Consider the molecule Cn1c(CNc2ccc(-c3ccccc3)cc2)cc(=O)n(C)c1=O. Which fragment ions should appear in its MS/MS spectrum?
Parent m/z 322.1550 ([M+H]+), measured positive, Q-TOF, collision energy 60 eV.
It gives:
mass_to_charge: [115.055,125.072,141.069,151.055,152.063,153.070,154.076,167.075,168.082,169.089,182.097,193.090]
ab: [17,30,60,12,51,38,44,29,59,100,30,13]
annotation: [null,"C6H9N2O+",null,"C12H7+","C12H8+","C12H9+",null,"C12H9N+","C12H10N+","C12H11N+","C13H12N+",null]
